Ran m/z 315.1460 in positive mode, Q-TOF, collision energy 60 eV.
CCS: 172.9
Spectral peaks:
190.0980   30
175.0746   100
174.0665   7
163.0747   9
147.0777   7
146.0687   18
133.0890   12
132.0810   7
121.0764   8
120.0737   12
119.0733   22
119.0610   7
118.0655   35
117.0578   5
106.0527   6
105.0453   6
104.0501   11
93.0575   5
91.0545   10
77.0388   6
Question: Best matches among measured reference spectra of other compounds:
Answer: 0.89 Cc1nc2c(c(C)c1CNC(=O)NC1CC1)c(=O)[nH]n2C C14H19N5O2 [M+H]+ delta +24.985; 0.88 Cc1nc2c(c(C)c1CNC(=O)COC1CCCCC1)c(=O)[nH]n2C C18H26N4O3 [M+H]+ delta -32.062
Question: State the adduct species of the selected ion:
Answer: [M+H]+
Question: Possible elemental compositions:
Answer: C10H24Cl2N6O (-0.4 ppm), C13H27FO3S2 (+0.5 ppm), C16H18N4O3 (+2.7 ppm), C15H23ClN2O3 (-3.2 ppm); 40 CHNOPSFCl formulas within 10 ppm
Question: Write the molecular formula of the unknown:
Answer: C16H18N4O3
Question: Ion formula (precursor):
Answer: C16H19N4O3+
Question: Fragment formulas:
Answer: 190.0980 C10H12N3O+, 174.0665 C9H8N3O+, 93.0575 C6H7N+
Question: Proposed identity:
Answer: 2-(furan-2-yl)-N-({1,4,6-trimethyl-3-oxo-1H,2H,3H-pyrazolo[3,4-b]pyridin-5-yl}methyl)acetamide
Question: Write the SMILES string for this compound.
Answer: Cc1nc2c(c(C)c1CNC(=O)Cc1ccco1)c(=O)[nH]n2C
